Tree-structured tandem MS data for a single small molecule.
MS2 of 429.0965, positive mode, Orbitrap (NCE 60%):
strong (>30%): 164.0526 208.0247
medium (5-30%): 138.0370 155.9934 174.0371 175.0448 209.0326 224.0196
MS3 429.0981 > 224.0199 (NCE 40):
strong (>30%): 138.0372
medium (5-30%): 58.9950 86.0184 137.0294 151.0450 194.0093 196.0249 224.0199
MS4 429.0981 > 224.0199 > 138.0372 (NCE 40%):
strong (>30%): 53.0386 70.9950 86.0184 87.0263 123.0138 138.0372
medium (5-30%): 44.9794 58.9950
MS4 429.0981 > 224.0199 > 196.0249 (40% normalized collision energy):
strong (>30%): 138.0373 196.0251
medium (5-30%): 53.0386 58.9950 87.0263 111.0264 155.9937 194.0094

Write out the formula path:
C18H25N2O4S3+ -(C8H15NO3S)-> C10H10NOS2+ -(CO)-> C9H10NS2+
ADDUCT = [M+H]+
FORMULA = C18H24N2O4S3
CLASS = Piperidines / Piperidinecarboxylic acids and derivatives
SMILES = CCOC(=O)C1CCCN(S(=O)(=O)c2cc(-c3nc(C)c(C)s3)sc2C)C1
NAME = ETHYL 1-{[5-(4,5-DIMETHYL-1,3-THIAZOL-2-YL)-2-METHYLTHIOPHEN-3-YL]SULFONYL}PIPERIDINE-3-CARBOXYLATE
